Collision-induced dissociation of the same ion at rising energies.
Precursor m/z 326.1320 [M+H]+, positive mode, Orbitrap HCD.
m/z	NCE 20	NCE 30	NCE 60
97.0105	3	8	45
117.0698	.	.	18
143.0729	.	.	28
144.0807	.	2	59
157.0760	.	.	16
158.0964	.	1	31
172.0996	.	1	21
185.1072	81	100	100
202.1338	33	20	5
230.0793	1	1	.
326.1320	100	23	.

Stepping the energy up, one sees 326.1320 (C18H20N3OS+) lose its lead to 185.1072 (C12H13N2+).
Q: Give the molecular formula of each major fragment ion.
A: 202.1338 C12H16N3+; 185.1072 C12H13N2+; 172.0996 C11H12N2+; 157.0760 C10H9N2+; 144.0807 C10H10N+; 143.0729 C10H9N+; 97.0105 C5H5S+
Q: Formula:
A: C18H19N3OS
Q: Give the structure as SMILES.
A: Cn1cc(-c2ccc(CCNC(=O)Cc3ccsc3)cc2)cn1
